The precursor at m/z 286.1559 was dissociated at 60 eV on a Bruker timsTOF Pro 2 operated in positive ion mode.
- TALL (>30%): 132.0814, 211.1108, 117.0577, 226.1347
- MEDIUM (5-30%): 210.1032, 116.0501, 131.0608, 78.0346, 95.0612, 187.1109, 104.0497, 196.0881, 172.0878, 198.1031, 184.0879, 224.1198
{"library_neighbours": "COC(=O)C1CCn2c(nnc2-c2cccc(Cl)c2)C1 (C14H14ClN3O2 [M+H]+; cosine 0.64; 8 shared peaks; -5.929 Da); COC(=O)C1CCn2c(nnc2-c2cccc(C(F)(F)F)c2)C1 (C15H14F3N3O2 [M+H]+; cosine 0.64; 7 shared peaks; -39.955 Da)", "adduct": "[M+H]+", "formula": "C16H19N3O2", "fragments": "226.1347 C14H16N3+; 210.1032 C13H12N3+; 196.0881 C12H10N3+", "groups": "ester; methoxy; benzene ring", "name": "methyl 3-(4-ethylphenyl)-5H,6H,7H,8H-[1,2,4]triazolo[4,3-a]pyridine-7-carboxylate", "smiles": "CCc1ccc(-c2nnc3n2CCC(C(=O)OC)C3)cc1"}
